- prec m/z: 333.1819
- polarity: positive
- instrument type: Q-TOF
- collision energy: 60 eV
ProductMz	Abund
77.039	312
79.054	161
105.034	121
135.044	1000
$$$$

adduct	[M+H]+
diagnostic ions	77.039 = phenyl
formula	C18H24N2O4
rdbe	8
groups	amide; methoxy; tertiary amine; benzene ring; pyrrolidine
smiles	COC1CC(C(=O)N2CCCC2)N(Cc2cccc3c2OCO3)C1
